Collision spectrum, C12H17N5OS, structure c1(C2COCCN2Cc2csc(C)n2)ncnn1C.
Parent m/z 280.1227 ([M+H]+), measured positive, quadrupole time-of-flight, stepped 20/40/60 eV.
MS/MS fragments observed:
- DOMINANT: 112.0223 / 197.0750
- INTERMEDIATE: 70.9958
- MINOR: 85.0530 / 126.0378 / 169.0436
CCS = 159.8
